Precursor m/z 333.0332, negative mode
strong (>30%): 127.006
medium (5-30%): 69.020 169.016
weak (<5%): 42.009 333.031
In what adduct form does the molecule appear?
[M-H]-
Which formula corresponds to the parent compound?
C13H11ClN6OS
Double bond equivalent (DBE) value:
11
Tentative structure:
O=C(CC(c1ccsc1)n1cnnn1)Nc1ccc(Cl)cn1
Instrument:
Orbitrap ID-X, MSn scans merged into one pseudo-MS2
Energy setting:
stepped or merged NCE 15/20/40/60
